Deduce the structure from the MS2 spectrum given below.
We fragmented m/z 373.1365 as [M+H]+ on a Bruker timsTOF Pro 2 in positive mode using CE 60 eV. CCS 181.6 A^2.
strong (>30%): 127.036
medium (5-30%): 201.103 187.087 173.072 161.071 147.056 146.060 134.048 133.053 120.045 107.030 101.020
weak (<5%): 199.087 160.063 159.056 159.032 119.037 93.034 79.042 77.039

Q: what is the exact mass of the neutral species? 372.1285. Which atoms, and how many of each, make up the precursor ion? C20H19F2N2O3+. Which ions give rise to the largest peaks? 187.087 C11H11N2O+; 161.071 C9H9N2O+; 146.060 C9H8NO+; 127.036 C7H5F2+; 120.045 C7H6NO+. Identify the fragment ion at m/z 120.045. C7H6NO+. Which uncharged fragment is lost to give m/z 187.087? C9H8F2O2. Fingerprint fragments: 77.039 = phenyl. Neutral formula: C20H18F2N2O3. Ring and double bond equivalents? 12. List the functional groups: ester; aniline nitrogen; benzene ring; piperidine; aryl fluoride. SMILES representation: O=C(OCc1cccc(F)c1F)C1CCN(c2nc3ccccc3o2)CC1.
